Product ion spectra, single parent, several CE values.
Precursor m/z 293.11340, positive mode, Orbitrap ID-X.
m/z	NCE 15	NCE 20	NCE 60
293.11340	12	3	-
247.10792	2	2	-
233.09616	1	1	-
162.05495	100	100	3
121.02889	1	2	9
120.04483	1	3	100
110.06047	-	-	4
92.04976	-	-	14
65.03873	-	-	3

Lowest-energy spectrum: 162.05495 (C9H8NO2+) on top. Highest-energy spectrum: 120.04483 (C7H6NO+) on top.
Which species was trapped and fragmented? [M+H]+
Main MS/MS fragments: 162.05495 C9H8NO2+, 120.04483 C7H6NO+, 92.04976 C6H6N+
Assigned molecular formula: C14H16N2O5
Predicted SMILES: CC(=O)Nc1ccc(C(=O)N2CCOC(C(=O)O)C2)cc1
